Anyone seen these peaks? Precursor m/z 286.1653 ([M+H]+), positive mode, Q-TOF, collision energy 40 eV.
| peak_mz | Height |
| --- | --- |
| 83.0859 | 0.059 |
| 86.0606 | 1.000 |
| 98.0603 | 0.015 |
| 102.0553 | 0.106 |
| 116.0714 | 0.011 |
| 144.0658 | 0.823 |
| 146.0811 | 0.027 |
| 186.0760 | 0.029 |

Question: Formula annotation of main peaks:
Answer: 144.0658 C6H10NO3+; 102.0553 C4H8NO2+; 86.0606 C4H8NO+; 83.0859 C6H11+
Question: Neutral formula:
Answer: C14H23NO5
Question: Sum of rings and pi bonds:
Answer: 4
Question: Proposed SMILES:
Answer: C1CCC(OCC(=O)N2CCOCC2CC(=O)O)CC1
